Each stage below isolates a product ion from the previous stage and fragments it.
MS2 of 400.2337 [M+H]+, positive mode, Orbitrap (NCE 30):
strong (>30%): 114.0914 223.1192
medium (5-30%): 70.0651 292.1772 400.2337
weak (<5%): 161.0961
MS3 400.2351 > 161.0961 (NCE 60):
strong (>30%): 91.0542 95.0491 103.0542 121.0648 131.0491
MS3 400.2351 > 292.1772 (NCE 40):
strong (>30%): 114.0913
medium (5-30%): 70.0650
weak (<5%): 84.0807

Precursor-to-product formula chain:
C21H30N5O3+ -(C10H17N5O2)-> C11H13O+
C21H30N5O3+ -(C7H8O)-> C14H22N5O2+
formula: C21H29N5O3
smiles: N1(C(=O)Nc2cnn(CCN3CCOCC3)c2)CCCC1c1ccc(OC)cc1
